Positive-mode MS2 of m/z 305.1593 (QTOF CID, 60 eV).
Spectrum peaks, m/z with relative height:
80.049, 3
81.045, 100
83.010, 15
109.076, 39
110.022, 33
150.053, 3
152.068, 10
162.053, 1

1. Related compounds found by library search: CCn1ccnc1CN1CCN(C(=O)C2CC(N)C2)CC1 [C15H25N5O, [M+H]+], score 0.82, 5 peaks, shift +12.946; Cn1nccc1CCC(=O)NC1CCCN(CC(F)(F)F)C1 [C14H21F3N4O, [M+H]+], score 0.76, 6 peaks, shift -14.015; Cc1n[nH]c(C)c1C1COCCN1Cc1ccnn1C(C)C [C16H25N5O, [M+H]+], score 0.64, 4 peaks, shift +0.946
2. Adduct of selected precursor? [M+H]+
3. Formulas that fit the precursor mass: C13H19F3N4O (+3.0 ppm), C7H22ClFN8O2 (-5.9 ppm), C18H24O2S (+7.6 ppm), C12H21FN4O4 (-8.7 ppm); 22 CHNOPSFCl formulas within 10 ppm
4. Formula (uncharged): C13H19F3N4O
5. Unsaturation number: 5
6. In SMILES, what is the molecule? CCn1ccc(CNC(=O)C2CCN(CC(F)(F)F)C2)n1
